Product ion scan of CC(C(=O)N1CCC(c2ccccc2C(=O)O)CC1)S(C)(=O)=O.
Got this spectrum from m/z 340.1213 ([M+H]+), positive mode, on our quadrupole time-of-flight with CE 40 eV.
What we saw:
115.055 (10), 117.071 (40), 128.063 (22), 143.086 (100), 145.065 (5), 159.069 (6), 170.096 (14), 172.077 (8), 186.092 (14), 188.108 (32), 190.087 (23), 204.102 (19), 206.118 (8), 214.086 (6), 216.139 (10), 260.130 (8)
Ion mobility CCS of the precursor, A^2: 177.5
